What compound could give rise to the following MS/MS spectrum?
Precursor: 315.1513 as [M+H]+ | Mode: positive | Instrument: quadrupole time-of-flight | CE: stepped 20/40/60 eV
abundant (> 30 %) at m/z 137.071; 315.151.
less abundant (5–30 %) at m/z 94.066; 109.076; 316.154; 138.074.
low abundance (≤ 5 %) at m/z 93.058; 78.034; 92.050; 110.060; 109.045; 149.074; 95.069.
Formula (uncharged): C18H19FN2O2. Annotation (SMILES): Cc1cc(C(=O)NC2(c3cccc(F)c3)CCOCC2)ccn1.
